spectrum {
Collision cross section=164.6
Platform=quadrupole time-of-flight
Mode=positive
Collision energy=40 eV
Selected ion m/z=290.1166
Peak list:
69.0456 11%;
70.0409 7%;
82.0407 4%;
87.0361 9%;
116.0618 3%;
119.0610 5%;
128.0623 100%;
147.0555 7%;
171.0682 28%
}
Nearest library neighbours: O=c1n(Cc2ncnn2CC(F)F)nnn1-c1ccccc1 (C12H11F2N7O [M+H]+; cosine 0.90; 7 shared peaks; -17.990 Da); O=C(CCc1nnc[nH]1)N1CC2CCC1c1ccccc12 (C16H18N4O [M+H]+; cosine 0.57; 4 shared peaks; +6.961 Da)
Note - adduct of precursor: [M+H]+
Formula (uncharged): C12H12FN7O
Annotate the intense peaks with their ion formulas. 128.0623 C5H7FN3+; 116.0618 C4H7FN3+; 70.0409 C2H4N3+
What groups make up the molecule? benzene ring
Name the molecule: 1-{[1-(2-fluoroethyl)-1H-1,2,4-triazol-5-yl]methyl}-4-phenyl-4,5-dihydro-1H-1,2,3,4-tetrazol-5-one
Suggested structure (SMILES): c1cccc(-n2nnn(Cc3ncnn3CCF)c2=O)c1
